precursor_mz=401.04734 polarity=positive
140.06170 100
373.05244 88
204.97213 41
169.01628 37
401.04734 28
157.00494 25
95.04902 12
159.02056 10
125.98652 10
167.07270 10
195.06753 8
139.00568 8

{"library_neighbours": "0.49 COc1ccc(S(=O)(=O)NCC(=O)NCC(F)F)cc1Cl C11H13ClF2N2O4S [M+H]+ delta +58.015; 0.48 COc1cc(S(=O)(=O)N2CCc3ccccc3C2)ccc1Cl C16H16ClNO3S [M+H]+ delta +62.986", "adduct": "[M+H]+", "neutral_mass": "400.0408", "formula": "C15H14ClFN4O4S", "fragments": "373.05244 C14H15ClFN4O3S+; 204.97213 C7H6ClO3S+; 140.06170 C6H7FN3+", "rdbe": "10", "smiles": "n1cc(F)cnc1N1CCN(S(=O)(=O)c2ccc(OC)c(Cl)c2)CC1=O", "instrument": "Orbitrap ID-X", "collision_energy": "merged NCE 20/30/60"}
